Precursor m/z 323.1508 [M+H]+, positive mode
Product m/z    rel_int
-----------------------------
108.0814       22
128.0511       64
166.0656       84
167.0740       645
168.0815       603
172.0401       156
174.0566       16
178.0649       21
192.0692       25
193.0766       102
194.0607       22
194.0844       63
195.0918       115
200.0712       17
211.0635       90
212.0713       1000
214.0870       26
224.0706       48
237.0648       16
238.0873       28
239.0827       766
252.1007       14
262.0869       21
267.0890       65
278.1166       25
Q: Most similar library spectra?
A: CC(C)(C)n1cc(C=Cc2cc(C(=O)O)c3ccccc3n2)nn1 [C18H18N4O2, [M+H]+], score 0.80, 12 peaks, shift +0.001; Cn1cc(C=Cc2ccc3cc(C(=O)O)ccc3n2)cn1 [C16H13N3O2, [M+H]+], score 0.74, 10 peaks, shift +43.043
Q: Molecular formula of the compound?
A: C18H18N4O2
Q: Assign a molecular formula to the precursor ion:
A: C18H19N4O2+
Q: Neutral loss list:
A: C4H8 (butene) to 267.0890
Q: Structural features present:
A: carboxylic acid, benzene ring, pyridine
Q: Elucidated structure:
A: CC(C)(C)n1cc(C=Cc2ccc3cc(C(=O)O)ccc3n2)nn1
Q: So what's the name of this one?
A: 2-[2-(1-tert-butyl-1H-1,2,3-triazol-4-yl)ethenyl]quinoline-6-carboxylic acid
Q: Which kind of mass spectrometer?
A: Bruker timsTOF Pro 2
Q: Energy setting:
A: 40 eV
Q: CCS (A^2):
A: 188.0
